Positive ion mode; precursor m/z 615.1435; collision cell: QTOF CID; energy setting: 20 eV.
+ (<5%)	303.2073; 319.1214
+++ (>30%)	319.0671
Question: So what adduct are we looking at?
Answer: [2M+Na]+
Question: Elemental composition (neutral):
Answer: C14H11F3N2O2
